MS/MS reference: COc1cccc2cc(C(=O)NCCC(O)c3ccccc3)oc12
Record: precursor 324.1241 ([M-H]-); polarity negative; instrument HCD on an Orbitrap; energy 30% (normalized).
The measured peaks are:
strong (>30%): 41.9980 [CNO-] 44.0137 [CH2NO-] 119.0495 [C8H7O-] 147.0443 [C9H7O2-]
medium (5-30%): 132.0208 [C8H4O2-] 324.1227 [C19H18NO4-]
